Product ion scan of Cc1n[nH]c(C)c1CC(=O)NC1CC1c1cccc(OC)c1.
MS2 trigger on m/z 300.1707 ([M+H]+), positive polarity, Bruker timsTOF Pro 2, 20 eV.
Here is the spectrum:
109.0761: 432 "C6H9N2+", 121.0651: 23 "C8H9O+", 137.0714: 224 "C7H9N2O+", 147.0809: 1000 "C10H11O+", 154.0978: 41 "C7H12N3O+", 164.1075: 349 "C10H14NO+", 300.1711: 400 "C17H22N3O2+"
